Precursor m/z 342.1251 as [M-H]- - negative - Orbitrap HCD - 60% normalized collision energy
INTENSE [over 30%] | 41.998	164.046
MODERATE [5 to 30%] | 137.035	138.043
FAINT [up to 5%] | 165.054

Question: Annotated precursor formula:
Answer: C18H17FN3O3-
Question: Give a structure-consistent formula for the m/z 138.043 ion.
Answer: C6H6N2O2-
Question: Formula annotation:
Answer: C18H18FN3O3
Question: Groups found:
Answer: amide, benzene ring, pyrimidine, aryl fluoride
Question: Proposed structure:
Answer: C1CC1C(C(=O)N1CCc2c([nH]c(=O)[nH]c2=O)C1)c1ccc(F)cc1
